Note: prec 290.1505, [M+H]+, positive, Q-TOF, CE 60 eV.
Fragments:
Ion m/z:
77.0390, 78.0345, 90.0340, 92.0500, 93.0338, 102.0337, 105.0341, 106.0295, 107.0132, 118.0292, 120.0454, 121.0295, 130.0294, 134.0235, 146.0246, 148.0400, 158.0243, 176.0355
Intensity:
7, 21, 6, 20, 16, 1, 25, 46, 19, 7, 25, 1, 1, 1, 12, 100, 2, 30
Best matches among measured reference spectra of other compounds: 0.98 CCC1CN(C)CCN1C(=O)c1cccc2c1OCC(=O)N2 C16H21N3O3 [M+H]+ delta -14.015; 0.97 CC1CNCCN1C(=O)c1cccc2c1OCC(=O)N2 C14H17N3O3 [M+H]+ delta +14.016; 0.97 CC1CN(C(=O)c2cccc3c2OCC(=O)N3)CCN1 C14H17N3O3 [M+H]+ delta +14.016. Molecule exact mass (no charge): 289.1426. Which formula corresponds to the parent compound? C15H19N3O3. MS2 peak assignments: 176.0355 C9H6NO3+; 148.0400 C8H6NO2+; 120.0454 C7H6NO+; 106.0295 C6H4NO+; 105.0341 C7H5O+; 93.0338 C6H5O+; 92.0500 C6H6N+; 78.0345 C5H4N+. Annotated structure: CC1CN(C(=O)c2cccc3c2OCC(=O)N3)CCC1N.
